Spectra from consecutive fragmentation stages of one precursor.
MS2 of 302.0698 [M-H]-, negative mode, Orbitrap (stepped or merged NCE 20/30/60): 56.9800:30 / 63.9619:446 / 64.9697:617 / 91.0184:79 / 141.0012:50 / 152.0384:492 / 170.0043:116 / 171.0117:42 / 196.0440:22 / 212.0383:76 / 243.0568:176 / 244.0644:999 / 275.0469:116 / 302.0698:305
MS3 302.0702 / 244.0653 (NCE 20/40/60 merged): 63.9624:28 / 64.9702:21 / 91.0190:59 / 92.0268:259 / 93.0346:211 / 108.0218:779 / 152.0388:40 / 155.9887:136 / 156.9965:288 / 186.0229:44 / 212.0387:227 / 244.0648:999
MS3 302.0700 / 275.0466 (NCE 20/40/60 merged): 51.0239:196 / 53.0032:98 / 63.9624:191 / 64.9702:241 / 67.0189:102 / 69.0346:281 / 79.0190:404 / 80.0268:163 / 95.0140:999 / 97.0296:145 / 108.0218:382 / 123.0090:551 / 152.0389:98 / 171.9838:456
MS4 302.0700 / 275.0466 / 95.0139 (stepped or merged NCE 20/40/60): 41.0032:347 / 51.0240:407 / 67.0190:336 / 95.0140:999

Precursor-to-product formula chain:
C12H16NO6S-, minus C2H2O2 gives C10H14NO4S-
C12H16NO6S-, minus C2H3 gives C10H13NO6S-
Formula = C12H17NO6S
Smiles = COCCN(C)S(=O)(=O)c1ccc(C(=O)O)cc1OC
